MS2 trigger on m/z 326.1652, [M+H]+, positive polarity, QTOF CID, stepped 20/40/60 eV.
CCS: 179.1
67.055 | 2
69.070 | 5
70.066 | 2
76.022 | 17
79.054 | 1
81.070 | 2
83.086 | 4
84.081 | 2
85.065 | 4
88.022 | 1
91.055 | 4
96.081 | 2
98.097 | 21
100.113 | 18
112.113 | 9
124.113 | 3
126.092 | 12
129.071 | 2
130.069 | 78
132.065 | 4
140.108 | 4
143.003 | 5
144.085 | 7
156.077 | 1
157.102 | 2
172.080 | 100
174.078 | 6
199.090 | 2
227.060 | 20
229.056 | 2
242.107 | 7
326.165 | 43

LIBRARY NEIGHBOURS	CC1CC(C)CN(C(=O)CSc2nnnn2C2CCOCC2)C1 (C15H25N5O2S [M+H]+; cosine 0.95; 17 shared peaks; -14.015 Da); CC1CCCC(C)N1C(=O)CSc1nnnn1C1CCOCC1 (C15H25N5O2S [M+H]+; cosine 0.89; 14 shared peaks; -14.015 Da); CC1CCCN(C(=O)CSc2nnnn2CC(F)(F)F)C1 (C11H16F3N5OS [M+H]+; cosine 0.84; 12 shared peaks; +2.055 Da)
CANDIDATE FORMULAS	C15H29Cl2NO2 (+1.2 ppm), C14H29ClNO3P (+1.7 ppm), C14H23N5O2S (+2.1 ppm), C9H24ClN9S (+4.7 ppm), C14H20FN5O3 (+8.9 ppm); 31 CHNOPSFCl formulas within 10 ppm
FORMULA	C14H23N5O2S
FRAGMENTS	172.080 C8H14NOS+, 130.069 C6H12NS+, 98.097 C6H12N+
SMILES	C1COCCC1n1nnnc1SCC(=O)N1CCCC(C)C1
